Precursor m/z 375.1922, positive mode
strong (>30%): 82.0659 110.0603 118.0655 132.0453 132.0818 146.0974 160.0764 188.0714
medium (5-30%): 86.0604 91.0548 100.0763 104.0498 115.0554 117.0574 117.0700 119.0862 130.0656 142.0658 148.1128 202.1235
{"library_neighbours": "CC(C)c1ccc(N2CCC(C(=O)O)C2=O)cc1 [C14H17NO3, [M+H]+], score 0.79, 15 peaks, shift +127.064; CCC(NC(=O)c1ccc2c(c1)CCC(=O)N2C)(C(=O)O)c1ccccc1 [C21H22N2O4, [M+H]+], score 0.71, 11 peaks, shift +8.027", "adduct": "[M+H]+", "formula": "C20H26N2O5", "diagnostic_ions": "91.0548 = benzyl/tropylium", "smiles": "CC(C)c1ccc(N2CCC(C(=O)N3CCOC(CC(=O)O)C3)C2=O)cc1", "instrument": "Bruker timsTOF Pro 2", "collision_energy": "60 eV", "ccs": "194.2"}
